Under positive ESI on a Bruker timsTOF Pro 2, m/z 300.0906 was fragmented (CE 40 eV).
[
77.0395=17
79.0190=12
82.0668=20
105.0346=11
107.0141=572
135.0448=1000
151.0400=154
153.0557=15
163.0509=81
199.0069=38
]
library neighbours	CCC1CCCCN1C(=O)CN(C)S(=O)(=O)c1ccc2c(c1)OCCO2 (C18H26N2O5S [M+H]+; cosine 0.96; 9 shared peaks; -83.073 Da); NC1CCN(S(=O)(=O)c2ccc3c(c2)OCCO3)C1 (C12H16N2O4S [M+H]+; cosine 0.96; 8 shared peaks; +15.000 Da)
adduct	[M+H]+
neutral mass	299.0827
formula	C13H17NO5S
fragments	199.0069 C8H7O4S+; 135.0448 C8H7O2+; 107.0141 C6H3O2+
smiles	CC1(O)CCN(S(=O)(=O)c2ccc3c(c2)OCCO3)C1
